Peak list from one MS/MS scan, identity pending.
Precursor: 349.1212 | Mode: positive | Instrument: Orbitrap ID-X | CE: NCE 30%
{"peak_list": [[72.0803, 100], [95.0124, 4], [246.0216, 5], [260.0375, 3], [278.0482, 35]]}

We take [M+H]+, so the intact neutral weighs 349.1212 - 1.0073 = 348.1139 Da.
Of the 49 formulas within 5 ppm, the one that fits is C17H20N2O4S (-1.3 ppm, RDBE 9).
Fragment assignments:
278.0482 C13H12NO4S+, loss of C4H9N
246.0216 C12H8NO3S+, loss of C5H13NO
95.0124 C5H3O2+, loss of C12H18N2O2S
72.0803 C4H10N+, loss of C13H11NO4S
Substructures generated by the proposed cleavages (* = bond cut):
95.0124 *C(=O)c1ccco1
Compound: C(=O)(Nc1sc2c(c1C(=O)OC)CCN(C(C)C)C2)c1ccco1; Formula: C17H20N2O4S
